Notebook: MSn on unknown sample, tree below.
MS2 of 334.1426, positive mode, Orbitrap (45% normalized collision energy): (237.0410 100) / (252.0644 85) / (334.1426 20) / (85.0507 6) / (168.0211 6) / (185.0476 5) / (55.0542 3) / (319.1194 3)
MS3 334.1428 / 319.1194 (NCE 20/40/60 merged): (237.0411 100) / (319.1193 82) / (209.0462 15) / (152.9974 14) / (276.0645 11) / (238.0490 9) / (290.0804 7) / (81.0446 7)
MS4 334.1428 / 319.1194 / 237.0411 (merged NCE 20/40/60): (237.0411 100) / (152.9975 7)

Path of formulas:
C16H21ClN5O+, minus CH3 gives C15H18ClN5O+, minus C6H10 gives C9H8ClN5O+
adduct: [M+H]+
formula: C16H20ClN5O
smiles: COc1ccc(Cl)cc1-c1nc(N)nc(NC2CCCCC2)n1
